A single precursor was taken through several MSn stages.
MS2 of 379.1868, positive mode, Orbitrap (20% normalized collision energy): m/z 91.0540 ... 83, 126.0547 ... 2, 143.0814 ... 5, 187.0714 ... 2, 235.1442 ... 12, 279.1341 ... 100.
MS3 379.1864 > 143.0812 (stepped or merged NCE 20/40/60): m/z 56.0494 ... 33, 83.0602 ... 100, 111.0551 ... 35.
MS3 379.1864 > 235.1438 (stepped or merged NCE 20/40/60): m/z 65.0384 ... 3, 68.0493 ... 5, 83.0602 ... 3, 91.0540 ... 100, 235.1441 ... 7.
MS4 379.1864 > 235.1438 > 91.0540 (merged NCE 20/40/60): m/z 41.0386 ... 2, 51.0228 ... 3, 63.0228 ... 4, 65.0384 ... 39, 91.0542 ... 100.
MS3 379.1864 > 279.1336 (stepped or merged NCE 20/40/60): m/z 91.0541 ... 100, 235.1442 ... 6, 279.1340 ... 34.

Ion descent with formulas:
C19H27N2O6+ -(C13H16O4)-> C6H11N2O2+
C19H27N2O6+ -(C6H8O4)-> C13H19N2O2+ -(C6H12N2O2)-> C7H7+
C19H27N2O6+ -(C5H8O2)-> C14H19N2O4+
1. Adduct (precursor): [M+H]+
2. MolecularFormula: C19H26N2O6
3. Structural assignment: COC(=O)C1CC(NC(=O)OC(C)(C)C)CN1C(=O)OCc1ccccc1
